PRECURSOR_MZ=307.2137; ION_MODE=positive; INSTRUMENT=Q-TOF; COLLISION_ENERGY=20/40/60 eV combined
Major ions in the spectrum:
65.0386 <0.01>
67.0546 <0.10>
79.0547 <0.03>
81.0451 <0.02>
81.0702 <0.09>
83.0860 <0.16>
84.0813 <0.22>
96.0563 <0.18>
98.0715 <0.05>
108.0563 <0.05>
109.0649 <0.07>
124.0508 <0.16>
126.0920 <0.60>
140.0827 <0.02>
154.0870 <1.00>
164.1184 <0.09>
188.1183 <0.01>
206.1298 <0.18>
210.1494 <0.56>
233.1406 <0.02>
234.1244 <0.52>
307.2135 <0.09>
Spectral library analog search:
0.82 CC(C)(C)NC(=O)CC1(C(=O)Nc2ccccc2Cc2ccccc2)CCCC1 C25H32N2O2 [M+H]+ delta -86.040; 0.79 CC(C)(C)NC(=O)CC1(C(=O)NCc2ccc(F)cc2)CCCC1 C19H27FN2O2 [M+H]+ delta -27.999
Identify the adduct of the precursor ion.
[M+H]+
Formula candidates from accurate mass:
C16H26N4O2 (+2.8 ppm), C15H31ClN2O2 (-3.2 ppm), C15H30O6 (+7.1 ppm), C9H23FN10O (+7.8 ppm); 11 CHNOPSFCl formulas within 10 ppm
Elemental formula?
C16H26N4O2
Assigned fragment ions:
234.1244 C12H16N3O2+, 210.1494 C12H20NO2+, 154.0870 C8H12NO2+, 126.0920 C7H12NO+, 84.0813 C5H10N+
Which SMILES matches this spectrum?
C(=O)(Nc1cnn(C)c1)C1(CC(=O)NC(C)(C)C)CCCC1
Library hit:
1-[(tert-butylcarbamoyl)methyl]-N-(1-methyl-1H-pyrazol-4-yl)cyclopentane-1-carboxamide
